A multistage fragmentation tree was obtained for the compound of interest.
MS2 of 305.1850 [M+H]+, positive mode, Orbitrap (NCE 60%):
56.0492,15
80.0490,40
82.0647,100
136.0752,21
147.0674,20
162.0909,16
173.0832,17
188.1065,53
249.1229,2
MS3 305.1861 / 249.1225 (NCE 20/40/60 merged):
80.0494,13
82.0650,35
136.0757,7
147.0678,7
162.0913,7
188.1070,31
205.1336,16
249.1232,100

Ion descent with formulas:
C17H25N2O3+, minus C4H8 gives C13H17N2O3+
Formula	C17H24N2O3
Smiles	COc1cccc(N2CC3CC2CN3C(=O)OC(C)(C)C)c1
